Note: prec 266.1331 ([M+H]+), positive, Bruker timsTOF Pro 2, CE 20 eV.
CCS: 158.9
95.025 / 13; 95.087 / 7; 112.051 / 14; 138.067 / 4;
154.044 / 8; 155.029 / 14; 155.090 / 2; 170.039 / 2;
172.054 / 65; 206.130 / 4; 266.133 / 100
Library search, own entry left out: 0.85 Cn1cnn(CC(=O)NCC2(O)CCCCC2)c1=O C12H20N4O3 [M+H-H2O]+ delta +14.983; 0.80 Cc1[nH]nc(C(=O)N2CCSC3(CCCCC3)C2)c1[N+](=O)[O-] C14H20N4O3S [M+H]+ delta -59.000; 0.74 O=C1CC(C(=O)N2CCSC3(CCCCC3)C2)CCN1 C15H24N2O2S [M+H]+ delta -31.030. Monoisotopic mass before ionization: 265.1249. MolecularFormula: C13H19N3OS. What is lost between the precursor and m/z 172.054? C7H10. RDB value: 6. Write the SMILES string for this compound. O=C(c1cc[nH]n1)N1CCSC2(CCCCC2)C1.
